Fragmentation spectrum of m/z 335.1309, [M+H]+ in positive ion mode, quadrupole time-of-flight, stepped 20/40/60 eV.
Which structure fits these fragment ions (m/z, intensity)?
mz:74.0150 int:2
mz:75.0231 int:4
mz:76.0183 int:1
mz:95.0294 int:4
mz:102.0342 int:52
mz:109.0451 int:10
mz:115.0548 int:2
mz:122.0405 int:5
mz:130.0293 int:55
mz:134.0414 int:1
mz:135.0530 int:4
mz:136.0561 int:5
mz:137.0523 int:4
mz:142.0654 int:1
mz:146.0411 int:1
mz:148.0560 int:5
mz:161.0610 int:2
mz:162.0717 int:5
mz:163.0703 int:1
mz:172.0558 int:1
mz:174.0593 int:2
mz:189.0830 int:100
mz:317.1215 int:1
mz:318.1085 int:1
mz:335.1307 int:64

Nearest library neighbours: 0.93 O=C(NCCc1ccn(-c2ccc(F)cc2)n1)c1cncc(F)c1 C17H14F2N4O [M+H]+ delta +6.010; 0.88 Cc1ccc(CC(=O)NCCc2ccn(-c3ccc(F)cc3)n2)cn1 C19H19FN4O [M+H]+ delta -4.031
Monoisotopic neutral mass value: 334.1230
Formula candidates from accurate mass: C19H15FN4O (+1.9 ppm), C18H19FO5 (+5.9 ppm), C9H19ClN10S (+9.8 ppm); 69 CHNOPSFCl formulas within 10 ppm
Anyone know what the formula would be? C19H15FN4O
What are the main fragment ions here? 189.0830 C11H10FN2+; 130.0293 C8H4NO+; 109.0451 C7H6F+; 102.0342 C7H4N+; 95.0294 C6H4F+; 75.0231 C6H3+
Any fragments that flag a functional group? 109.0451 = fluorobenzyl
Groups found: amide; nitrile; benzene ring; pyrazole; aryl fluoride
Translate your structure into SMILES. N(CCc1ccn(-c2ccc(F)cc2)n1)C(=O)c1ccc(C#N)cc1
What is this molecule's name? 4-cyano-N-{2-[1-(4-fluorophenyl)-1H-pyrazol-3-yl]ethyl}benzamide
